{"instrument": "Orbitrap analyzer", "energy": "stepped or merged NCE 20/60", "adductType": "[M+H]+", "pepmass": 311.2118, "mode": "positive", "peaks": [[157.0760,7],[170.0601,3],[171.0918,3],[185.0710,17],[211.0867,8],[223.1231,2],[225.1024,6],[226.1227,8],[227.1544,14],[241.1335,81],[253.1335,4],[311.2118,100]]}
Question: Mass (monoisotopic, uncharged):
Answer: 310.2045
Question: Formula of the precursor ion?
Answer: C20H27N2O+
Question: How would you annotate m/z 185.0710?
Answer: C11H9N2O+
Question: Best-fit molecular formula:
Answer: C20H26N2O
Question: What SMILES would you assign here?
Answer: C1C(=O)c2c(nc3ccccc3c2NCCCCC)CC1(C)C
